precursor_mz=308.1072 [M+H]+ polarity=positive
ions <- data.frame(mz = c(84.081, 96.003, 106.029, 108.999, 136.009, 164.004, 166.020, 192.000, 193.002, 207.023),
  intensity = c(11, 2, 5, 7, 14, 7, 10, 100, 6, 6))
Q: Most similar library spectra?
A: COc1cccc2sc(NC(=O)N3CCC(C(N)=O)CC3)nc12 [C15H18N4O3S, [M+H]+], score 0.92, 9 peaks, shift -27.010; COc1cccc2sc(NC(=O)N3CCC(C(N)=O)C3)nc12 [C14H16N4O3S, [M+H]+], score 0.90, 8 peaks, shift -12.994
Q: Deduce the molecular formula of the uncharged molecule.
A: C14H17N3O3S
Q: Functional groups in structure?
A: alcohol, methoxy, urea, benzene ring, piperidine, thiazole
Q: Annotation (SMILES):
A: COc1cccc2sc(NC(=O)N3CCC(O)CC3)nc12
Q: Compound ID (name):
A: 4-hydroxy-N-(4-methoxy-1,3-benzothiazol-2-yl)piperidine-1-carboxamide
Q: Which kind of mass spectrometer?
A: Bruker timsTOF Pro 2
Q: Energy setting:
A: 60 eV
Q: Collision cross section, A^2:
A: 173.2
